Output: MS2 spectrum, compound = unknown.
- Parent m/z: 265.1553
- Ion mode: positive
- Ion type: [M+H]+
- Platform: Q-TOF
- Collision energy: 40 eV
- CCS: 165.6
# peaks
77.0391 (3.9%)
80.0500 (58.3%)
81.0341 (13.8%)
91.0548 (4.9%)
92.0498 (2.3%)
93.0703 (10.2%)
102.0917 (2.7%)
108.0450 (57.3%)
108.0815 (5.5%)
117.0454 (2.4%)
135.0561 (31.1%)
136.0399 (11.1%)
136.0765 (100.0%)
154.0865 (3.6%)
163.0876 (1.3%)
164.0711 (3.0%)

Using [M+H]+, the arithmetic 265.1553 - 1.0073 gives 264.1480 Da for M.
Formula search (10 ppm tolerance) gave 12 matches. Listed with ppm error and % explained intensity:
C14H20N2O3 +2.4 ppm, 99%
C8H21N6O2P +6.3 ppm, 31%
C7H17FN8O2 +8.2 ppm, 64%
Fragment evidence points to C14H20N2O3; deviation +2.4 ppm, 6 rings plus double bonds.
My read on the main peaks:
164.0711 C9H10NO2+, loss of C5H11NO
136.0765 C8H10NO+, loss of C6H11NO2
136.0399 C7H6NO2+, loss of C7H15NO
135.0561 C7H7N2O+, loss of C7H14O2
108.0815 C7H10N+, loss of C7H11NO3
108.0450 C6H6NO+, loss of C8H15NO2
81.0341 C5H5O+, loss of C9H16N2O2
80.0500 C5H6N+, loss of C9H15NO3
77.0391 C6H5+, loss of C8H16N2O3
Assign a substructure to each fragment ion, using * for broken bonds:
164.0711 *C(=O)Cc1cccc(OCC)n1
136.0765 *Cc1cccc(OCC)n1
136.0399 *Oc1cccc(CC(*)=O)n1
135.0561 *NC(=O)Cc1cccc(*)n1
What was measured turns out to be CCOc1cccc(CC(=O)NC2CC(CO)C2)n1, i.e. C14H20N2O3.
